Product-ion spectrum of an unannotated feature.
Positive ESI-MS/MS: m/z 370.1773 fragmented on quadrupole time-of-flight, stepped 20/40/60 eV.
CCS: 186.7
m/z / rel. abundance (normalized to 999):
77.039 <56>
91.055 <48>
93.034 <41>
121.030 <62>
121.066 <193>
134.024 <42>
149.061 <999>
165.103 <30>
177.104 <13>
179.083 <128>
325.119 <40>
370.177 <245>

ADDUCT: [M+H]+
FORMULA: C20H23N3O4
SMILES: CCOc1cccc(C(=O)N2CC3CC2C3c2ocnc2C(=O)N(C)C)c1
